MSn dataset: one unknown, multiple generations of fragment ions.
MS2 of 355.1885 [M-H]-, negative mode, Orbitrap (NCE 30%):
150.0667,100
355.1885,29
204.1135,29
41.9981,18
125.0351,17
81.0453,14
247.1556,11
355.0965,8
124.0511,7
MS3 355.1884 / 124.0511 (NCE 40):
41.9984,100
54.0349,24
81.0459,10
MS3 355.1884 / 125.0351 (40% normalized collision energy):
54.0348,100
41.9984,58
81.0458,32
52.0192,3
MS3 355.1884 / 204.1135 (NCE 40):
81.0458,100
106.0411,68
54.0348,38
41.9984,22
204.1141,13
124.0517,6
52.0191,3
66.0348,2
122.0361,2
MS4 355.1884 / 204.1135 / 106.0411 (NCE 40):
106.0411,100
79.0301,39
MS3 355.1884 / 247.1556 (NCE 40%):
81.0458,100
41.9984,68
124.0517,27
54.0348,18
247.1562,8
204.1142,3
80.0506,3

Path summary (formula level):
C18H23N6O2-, minus C13H17N3O gives C5H6N3O-
C18H23N6O2-, minus C7H9N3O gives C11H14N3O-, minus C6H10O gives C5H4N3-
C18H23N6O2-, minus C5H4N2O gives C13H19N4O-
FORMULA	C18H24N6O2
SMILES	Cc1cn[nH]c1C(=O)N1CCN(C(=O)c2[nH]ncc2C)C2CCCCC21
